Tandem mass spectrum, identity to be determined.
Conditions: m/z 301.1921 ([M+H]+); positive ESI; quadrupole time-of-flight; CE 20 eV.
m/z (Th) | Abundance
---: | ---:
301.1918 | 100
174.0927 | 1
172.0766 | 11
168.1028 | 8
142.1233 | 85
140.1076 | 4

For [M+H]+ the neutral molecule weighs 301.1921 - 1.0073 = 300.1848.
Exam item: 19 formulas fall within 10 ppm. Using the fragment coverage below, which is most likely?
C15H25FN2O3 -0.3 ppm, 89%
C9H26FN6O2P +3.1 ppm, 89%
C18H24N2O2 +3.5 ppm, 99%
C8H22F2N8O2 +4.8 ppm, 85%
C15H28N2O2S -7.7 ppm, 89%
C18H24N2O2 accounts for the largest share of fragment intensity and is selected (+3.5 ppm, RDBE 8).
Product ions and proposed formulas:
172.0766 C11H10NO+, loss of C7H15NO
142.1233 C8H16NO+, loss of C10H9NO
140.1076 C8H14NO+, loss of C10H11NO
Assigned: [(2S,4S)-2-methyl-1-{[3-(4-methylphenyl)-1,2-oxazol-5-yl]methyl}piperidin-4-yl]methanol / C18H24N2O2 / Cc1ccc(-c2cc(CN3CCC(CO)CC3C)on2)cc1
